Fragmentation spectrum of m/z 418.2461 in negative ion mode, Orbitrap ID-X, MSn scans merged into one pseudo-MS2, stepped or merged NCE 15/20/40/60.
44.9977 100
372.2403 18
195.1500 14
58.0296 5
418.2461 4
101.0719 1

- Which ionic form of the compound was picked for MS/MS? [M+HCOO]-
- Mass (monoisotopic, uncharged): 373.2478
- Formulas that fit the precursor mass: C20H31N5O2 (+0.3 ppm), C12H33ClFN9O (-0.4 ppm), C17H32FN5O3 (-2.7 ppm); 12 CHNOPSFCl formulas within 5 ppm
- Which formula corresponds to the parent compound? C20H31N5O2
- Predicted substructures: amide; urea; piperazine; imidazole
- Which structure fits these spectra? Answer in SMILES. CC(=O)N1CCN(C(=O)NCc2cnc3n2CCCC3)CC12CCCCC2
- Name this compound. 1-acetyl-N-({5H,6H,7H,8H-imidazo[1,2-a]pyridin-3-yl}methyl)-1,4-diazaspiro[5.5]undecane-4-carboxamide
